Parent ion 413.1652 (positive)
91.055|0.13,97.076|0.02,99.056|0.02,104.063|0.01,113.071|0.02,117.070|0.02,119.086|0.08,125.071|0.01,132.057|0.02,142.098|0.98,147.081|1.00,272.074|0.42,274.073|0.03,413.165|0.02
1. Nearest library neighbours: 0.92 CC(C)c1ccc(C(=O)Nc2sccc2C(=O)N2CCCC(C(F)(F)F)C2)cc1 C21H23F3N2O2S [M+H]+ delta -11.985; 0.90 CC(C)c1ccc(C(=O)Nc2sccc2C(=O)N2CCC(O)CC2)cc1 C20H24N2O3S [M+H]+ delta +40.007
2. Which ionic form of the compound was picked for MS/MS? [M+H]+
3. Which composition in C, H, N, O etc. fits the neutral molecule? C21H24N4O3S
4. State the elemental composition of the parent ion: C21H25N4O3S+
5. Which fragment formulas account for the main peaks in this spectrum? 272.074 C15H14NO2S+, 147.081 C10H11O+, 142.098 C6H12N3O+, 119.086 C9H11+, 91.055 C7H7+
6. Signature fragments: 91.055 = benzyl/tropylium
7. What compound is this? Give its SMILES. CC(C)c1ccc(C(=O)Nc2sccc2C(=O)N2CCN3C(=O)NCC3C2)cc1
8. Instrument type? Bruker timsTOF Pro 2
9. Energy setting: 20/40/60 eV combined
10. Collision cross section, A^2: 195.5
